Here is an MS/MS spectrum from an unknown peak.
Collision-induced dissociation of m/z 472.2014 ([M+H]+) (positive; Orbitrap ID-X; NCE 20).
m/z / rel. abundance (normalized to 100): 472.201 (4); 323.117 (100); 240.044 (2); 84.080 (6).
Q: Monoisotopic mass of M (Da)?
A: 471.1940
Q: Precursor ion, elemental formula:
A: C23H30N5O4S+
Q: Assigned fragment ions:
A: 323.117 C14H19N4O3S+; 84.080 C5H10N+
Q: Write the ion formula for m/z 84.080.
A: C5H10N+
Q: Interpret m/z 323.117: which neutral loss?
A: C9H11NO
Q: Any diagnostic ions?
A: 84.080 = tetrahydropyridinium (piperidine type)
Q: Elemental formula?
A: C23H29N5O4S
Q: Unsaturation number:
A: 12
Q: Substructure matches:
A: amide, methoxy, sulfonamide, benzene ring, piperidine
Q: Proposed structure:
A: CCc1ccccc1NC(=O)C1CCCCN1S(=O)(=O)c1ccc2c(c1)nnn2CCOC
